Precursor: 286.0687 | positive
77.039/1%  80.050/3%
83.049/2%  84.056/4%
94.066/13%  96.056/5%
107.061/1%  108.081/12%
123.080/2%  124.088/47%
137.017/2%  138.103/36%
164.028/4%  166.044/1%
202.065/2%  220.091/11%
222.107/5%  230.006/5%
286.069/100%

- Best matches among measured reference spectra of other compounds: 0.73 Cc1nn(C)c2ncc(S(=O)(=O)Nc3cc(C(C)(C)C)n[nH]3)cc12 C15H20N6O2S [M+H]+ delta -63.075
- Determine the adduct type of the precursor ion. [M+H]+
- Formula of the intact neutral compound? C11H15N3O2S2
- Seeing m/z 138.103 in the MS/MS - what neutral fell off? C4H4O2S2
- Structure, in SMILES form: CC(C)(C)c1cc(NS(=O)(=O)c2cccs2)[nH]n1
- Instrument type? Bruker timsTOF Pro 2
- CE: stepped 20/40/60 eV
- Collision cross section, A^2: 166.0
